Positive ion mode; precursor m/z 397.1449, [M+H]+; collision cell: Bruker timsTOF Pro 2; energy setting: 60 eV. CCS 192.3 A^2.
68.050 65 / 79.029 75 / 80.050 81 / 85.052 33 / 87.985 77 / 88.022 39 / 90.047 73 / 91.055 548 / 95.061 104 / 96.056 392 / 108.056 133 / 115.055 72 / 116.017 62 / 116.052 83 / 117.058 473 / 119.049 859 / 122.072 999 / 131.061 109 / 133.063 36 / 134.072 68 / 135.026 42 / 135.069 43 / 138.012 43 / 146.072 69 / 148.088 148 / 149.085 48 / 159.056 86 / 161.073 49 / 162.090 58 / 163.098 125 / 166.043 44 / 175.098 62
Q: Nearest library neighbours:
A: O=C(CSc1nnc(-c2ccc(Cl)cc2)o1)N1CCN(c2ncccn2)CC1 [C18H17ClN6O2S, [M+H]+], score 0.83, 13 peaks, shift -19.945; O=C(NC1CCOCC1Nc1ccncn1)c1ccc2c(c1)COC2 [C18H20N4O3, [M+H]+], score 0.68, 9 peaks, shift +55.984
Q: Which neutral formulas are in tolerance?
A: C19H20N6O2S (+2.0 ppm), C13H22F2N6O4S (-3.8 ppm), C21H18F2N4O2 (-5.4 ppm), C15H23ClF6N2O (-6.8 ppm); 157 CHNOPSFCl formulas within 10 ppm
Q: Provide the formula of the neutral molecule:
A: C19H20N6O2S
Q: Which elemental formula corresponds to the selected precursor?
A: C19H21N6O2S+
Q: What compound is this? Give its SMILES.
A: Cc1ccc(-c2nnc(SCC(=O)N3CCN(c4ncccn4)CC3)o2)cc1
